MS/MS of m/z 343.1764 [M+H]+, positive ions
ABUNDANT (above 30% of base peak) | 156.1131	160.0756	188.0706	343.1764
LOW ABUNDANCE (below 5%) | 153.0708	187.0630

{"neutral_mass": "342.1692", "candidate_formulas": "C18H22N4O3 (-0.2 ppm), C17H30Cl2F2 (-0.4 ppm), C14H26F3N2O2P (+2.1 ppm), C12H28Cl2N6O (-3.0 ppm); 25 CHNOPSFCl formulas within 5 ppm", "formula": "C18H22N4O3", "fragments": "188.0706 C11H10NO2+, 160.0756 C10H10NO+, 156.1131 C7H14N3O+", "smiles": "COc1ccc2[nH]cc(CC(=O)N3CCC4C(C3)NC(=O)N4C)c2c1", "name": "(3aR,7aS)-5-[2-(5-methoxy-1H-indol-3-yl)acetyl]-1-methyl-octahydro-1H-imidazo[4,5-c]pyridin-2-one", "instrument": "Orbitrap ID-X", "collision_energy": "NCE 20"}
